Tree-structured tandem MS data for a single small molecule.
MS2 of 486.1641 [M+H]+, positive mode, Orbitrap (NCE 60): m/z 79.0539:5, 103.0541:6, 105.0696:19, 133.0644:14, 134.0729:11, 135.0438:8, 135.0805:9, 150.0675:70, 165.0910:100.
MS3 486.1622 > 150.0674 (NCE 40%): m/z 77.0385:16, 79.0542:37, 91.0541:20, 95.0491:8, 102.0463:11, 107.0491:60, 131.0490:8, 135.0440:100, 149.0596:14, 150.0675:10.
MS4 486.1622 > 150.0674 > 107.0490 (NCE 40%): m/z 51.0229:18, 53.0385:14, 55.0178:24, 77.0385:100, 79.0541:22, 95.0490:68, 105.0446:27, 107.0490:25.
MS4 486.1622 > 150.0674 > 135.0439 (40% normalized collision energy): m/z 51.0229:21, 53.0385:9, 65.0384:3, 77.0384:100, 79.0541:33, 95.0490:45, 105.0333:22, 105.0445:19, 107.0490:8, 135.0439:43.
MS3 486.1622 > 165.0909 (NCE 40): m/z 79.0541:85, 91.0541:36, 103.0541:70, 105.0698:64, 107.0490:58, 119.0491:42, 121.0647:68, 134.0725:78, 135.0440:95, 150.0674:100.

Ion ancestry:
C25H23F3N3O4+ -(C15H10F3N3O2)-> C10H13O2+
Question: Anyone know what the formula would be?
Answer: C25H22F3N3O4
Question: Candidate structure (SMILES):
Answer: COc1ccc(CCn2c(=O)c3ncccc3n(Cc3cccc(C(F)(F)F)c3)c2=O)cc1OC
